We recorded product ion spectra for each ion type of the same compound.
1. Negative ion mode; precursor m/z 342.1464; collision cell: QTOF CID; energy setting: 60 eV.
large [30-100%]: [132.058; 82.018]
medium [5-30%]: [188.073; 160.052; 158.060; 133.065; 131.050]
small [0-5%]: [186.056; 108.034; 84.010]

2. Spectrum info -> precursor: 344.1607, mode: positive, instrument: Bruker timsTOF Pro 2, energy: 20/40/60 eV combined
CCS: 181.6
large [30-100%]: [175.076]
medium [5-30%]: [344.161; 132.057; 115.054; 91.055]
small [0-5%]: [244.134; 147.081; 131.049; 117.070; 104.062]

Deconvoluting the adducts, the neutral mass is 343.1537 from 342.1464 as [M-H]-, 343.1534 from 344.1607 as [M+H]+.
1. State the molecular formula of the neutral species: C18H21N3O4
2. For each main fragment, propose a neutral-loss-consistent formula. from the [M+H]+ precursor, 175.076 C11H11O2+, 132.057 C7H6N3+, 115.054 C9H7+, 104.062 C8H8+, 91.055 C7H7+
3. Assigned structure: C1OCC(NC(=O)c2ccc(OC)c(C3CC3)c2)C1Oc1cn[nH]c1
